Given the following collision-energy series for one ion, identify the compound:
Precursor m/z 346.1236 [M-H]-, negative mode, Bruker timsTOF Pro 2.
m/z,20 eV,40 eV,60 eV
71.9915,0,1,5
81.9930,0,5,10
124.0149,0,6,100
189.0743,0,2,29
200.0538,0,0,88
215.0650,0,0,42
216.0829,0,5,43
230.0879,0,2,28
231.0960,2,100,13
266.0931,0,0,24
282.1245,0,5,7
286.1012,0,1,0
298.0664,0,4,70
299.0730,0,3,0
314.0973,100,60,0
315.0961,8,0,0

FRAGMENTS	314.0973 C16H16N3O2S-; 298.0664 C15H12N3O2S-; 231.0960 C13H15N2S-; 215.0650 C12H11N2S-; 200.0538 C12H10NS-
FORMULA	C17H21N3O3S
NAME	methyl N-({[4-(4-tert-butylphenyl)-1,3-thiazol-2-yl]carbamoyl}methyl)carbamate
SMILES	COC(=O)NCC(=O)Nc1nc(-c2ccc(C(C)(C)C)cc2)cs1
